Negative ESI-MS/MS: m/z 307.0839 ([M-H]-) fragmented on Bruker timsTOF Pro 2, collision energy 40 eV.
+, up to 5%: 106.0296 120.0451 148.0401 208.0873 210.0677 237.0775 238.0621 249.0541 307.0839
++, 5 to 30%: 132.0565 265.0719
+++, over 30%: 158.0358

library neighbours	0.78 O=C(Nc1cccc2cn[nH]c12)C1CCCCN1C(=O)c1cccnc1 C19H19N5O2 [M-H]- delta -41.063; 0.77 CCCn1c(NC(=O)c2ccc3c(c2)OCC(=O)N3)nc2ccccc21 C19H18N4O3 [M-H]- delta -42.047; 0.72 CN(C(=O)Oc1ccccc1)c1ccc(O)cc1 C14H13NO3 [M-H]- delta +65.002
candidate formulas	C16H12N4O3 (+0.8 ppm), C8H13F5N4O3 (+1.3 ppm), C11H13ClN8O (+3.5 ppm); 55 CHNOPSFCl formulas within 10 ppm
formula	C16H12N4O3
precursor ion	C16H11N4O3-
smiles	O=C1COc2cc(C(=O)Nc3nc4ccccc4[nH]3)ccc2N1
